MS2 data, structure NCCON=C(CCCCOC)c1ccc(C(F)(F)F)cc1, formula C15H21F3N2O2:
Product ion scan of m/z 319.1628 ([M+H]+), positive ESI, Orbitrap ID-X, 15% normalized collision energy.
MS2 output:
intense [>30%]:
71.0487
moderate [5-30%]:
62.0596, 87.0800, 200.0673, 226.0835, 258.1093, 259.1170, 260.1254, 319.1625
faint [<5%]:
44.0493, 45.0333, 228.0989
